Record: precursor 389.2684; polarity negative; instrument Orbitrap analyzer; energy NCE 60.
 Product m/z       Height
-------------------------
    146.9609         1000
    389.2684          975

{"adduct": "[M-H]-", "formula": "C24H38O4"}
